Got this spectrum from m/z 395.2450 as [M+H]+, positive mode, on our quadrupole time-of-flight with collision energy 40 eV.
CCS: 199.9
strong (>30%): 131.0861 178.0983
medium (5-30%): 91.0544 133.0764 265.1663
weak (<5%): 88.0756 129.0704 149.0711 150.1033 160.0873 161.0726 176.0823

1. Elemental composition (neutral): C23H30N4O2
2. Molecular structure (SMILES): O=C(c1c[nH]nc1C1CCCN(C2CCCc3ccccc32)C1)N1CCOCC1
